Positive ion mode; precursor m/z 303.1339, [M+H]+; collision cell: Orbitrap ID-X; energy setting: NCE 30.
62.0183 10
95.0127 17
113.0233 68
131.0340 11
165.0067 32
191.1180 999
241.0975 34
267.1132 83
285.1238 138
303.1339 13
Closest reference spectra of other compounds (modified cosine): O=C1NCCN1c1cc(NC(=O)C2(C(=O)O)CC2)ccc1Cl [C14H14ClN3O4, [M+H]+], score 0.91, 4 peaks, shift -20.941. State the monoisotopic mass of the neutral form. 302.1267. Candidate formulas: C16H18N2O4 (-0.1 ppm), C14H20F2N2OS (+0.6 ppm), C13H22ClF3O2 (+1.9 ppm), C10H19N6O3P (+3.3 ppm), C13H19FN2O5 (-3.9 ppm); 20 CHNOPSFCl formulas within 5 ppm. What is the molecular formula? C16H18N2O4. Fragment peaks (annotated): 285.1238 C16H17N2O3+; 267.1132 C16H15N2O2+; 241.0975 C14H13N2O2+; 191.1180 C11H15N2O+; 113.0233 C5H5O3+. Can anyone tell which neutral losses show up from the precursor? H2O (water) to 285.1238, H4O2 (two waters) to 267.1132. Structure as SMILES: c1ccc(N2CCCCC2=O)cc1NC(=O)C1(C(=O)O)CC1.
